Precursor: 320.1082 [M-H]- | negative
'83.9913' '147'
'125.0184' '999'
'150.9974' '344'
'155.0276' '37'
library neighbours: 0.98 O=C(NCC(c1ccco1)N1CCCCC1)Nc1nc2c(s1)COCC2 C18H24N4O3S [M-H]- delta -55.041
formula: C15H19N3O3S
fragments: 155.0276 C6H7N2OS-, 150.9974 C6H3N2OS-, 125.0184 C5H5N2S-, 83.9913 C3H2NS-
smiles: O=C(NCC1CC2OC1C1CC21)Nc1nc2c(s1)COCC2
instrument: Bruker timsTOF Pro 2
collision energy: 40 eV
ccs: 184.3
